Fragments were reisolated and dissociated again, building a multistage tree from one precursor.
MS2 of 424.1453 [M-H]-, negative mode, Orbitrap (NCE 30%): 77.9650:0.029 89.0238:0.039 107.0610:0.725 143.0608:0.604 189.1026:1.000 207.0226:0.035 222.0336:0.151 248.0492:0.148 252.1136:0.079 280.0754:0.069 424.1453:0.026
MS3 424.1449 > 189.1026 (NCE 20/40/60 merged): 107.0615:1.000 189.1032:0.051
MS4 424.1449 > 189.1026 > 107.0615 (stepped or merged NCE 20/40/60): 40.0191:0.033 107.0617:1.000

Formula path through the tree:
C21H22N5O3S- -(C10H9N3O2S)-> C11H13N2O- -(C5H6O)-> C6H7N2-
FORMULA	C21H23N5O3S
SMILES	C1CC(C(=O)Nc2ccc(C)cn2)CN(S(=O)(=O)c2cnn(-c3ccccc3)c2)C1
